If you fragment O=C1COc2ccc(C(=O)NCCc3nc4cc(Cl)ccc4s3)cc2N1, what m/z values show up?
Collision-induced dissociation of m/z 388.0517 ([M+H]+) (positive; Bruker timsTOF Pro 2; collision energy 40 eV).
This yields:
142.9723 28; 148.0399 115 (C8H6NO2+); 150.0554 46 (C8H8NO2+); 176.0348 684 (C9H6NO3+); 193.0616 34 (C9H9N2O3+)
195.9987 999 (C9H7ClNS+)
